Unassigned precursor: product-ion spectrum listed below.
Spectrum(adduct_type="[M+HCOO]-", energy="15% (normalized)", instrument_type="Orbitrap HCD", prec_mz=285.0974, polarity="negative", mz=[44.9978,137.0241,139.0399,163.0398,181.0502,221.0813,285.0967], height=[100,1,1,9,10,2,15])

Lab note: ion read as [M+HCOO]-, so M = 285.0974 - 44.9982 = 240.0992 Da.
Candidates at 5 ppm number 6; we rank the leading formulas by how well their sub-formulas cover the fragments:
C12H16O5 -2.4 ppm, 100%
C7H17ClN4O3 +1.2 ppm, 98%
C6H17N4O4P +1.9 ppm, 98%
C13H17FOS +3.3 ppm, 91%
C10H18F2O2S -1.5 ppm, 83%
Fragment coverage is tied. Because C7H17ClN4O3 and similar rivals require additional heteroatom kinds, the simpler C12H16O5 is chosen (-2.4 ppm; RDBE 5).
Which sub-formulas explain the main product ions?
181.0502 C9H9O4-, loss of C4H8O3
163.0398 C9H7O3-, loss of C4H10O4
Everything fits Acremine I, C12H16O5, SMILES CC(C)(O)C1OC1C1=CC(=O)C2(C)OC2C1O.
Natural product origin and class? Terpenoids / Meroterpenoids / Miscellaneous meroterpenoids
Known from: Acremonium byssoides
